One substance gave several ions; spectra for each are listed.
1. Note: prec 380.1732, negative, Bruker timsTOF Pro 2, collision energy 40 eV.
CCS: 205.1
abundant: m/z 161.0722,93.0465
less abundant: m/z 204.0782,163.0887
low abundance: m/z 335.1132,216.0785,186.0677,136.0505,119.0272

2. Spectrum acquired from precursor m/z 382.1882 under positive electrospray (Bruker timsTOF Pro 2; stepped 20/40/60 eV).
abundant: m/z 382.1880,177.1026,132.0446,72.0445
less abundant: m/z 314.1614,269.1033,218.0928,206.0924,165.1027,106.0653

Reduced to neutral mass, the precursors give 381.1805 from 380.1732 as [M-H]-, 381.1809 from 382.1882 as [M+H]+.
formula: C20H23N5O3
fragments: from the [M+H]+ precursor, 218.0928 C11H12N3O2+; 177.1026 C10H13N2O+; 132.0446 C8H6NO+; 106.0653 C7H8N+; 72.0445 C3H6NO+
smiles: CN(C)C(=O)Nc1ccc(CNC(=O)c2ccnc(NC(=O)C3CC3)c2)cc1
